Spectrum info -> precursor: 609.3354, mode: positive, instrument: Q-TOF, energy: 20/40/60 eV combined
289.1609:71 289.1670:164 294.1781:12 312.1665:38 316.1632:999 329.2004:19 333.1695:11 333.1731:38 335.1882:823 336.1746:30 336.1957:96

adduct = [2M+Na]+
formula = C15H23N3O3
